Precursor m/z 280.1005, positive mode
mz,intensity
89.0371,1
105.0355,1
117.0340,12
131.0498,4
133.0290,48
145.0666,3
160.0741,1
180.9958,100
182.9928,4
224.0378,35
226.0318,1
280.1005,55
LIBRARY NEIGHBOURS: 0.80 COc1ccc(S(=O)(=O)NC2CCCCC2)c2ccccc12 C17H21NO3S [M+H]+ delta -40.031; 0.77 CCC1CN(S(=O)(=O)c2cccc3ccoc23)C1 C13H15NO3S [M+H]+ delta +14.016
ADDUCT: [M+H-H2O]+
FORMULA: C14H19NO4S
FRAGMENTS: 224.0378 C10H10NO3S+; 180.9958 C8H5O3S+; 117.0340 C8H5O+
GROUPS: alcohol, sulfonamide, benzene ring, furan
SMILES: CCCCN(CCO)S(=O)(=O)c1cc2ccccc2o1
INSTRUMENT: Bruker timsTOF Pro 2
COLLISION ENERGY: 20 eV
CCS: 158.8
